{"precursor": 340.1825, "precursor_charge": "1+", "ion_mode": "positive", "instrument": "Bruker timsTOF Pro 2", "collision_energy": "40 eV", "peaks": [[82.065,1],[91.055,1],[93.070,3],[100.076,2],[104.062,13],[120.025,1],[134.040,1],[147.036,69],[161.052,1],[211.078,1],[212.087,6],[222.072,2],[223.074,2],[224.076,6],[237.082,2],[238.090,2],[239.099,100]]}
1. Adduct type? [M+H]+
2. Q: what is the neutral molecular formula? C20H22FN3O
3. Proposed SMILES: C(c1ccc(CNc2ccc(F)cc2C#N)cc1)N1CCC(O)CC1
